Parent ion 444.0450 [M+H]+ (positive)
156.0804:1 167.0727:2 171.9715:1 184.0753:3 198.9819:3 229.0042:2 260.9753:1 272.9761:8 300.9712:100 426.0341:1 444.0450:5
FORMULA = C20H15Cl2N5OS
FRAGMENTS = 300.9712 C10H7Cl2N4OS+, 272.9761 C9H7Cl2N4S+, 184.0753 C12H10NO+
GROUPS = amide; thioether; benzene ring; aryl chloride
SMILES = c1cc2ccccc2cc1NC(=O)CSc1nnc(-c2ccc(Cl)c(Cl)c2)n1N
INSTRUMENT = Orbitrap ID-X
COLLISION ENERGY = 30% (normalized)
